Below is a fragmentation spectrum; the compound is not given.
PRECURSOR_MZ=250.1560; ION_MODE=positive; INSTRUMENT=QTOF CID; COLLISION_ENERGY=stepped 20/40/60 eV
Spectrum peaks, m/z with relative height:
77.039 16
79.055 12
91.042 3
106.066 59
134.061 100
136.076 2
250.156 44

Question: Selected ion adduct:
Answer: [M+H]+
Question: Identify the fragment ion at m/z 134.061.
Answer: C8H8NO+
Question: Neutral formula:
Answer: C13H19N3O2
Question: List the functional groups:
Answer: amide; primary amine; pyridine; morpholine
Question: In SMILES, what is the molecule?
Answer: Cc1ccc(C(=O)N2CCOC(CN)C2)c(C)n1
